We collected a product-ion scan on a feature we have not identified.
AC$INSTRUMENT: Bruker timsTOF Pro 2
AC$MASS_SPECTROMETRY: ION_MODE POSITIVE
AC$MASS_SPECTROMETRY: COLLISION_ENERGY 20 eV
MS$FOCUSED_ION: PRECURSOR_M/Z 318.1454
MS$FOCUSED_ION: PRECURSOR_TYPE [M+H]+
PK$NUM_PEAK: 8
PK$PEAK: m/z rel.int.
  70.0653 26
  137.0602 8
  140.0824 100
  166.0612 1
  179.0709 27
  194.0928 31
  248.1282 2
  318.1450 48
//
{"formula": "C16H19N3O4", "smiles": "COc1ccc(OCCC(=O)N2CCCC2c2ncon2)cc1"}
